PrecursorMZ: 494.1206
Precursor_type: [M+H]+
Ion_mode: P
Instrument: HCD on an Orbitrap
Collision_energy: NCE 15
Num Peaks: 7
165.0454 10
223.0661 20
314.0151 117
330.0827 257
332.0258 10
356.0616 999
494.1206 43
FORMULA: C22H24FN3O5S2
GROUPS: amide, sulfone, benzene ring, pyridine, aryl fluoride
SMILES: CCCS(=O)(=O)c1c(S(=O)(=O)CCC)c2ccccn2c1C(=O)NN=Cc1cccc(F)c1
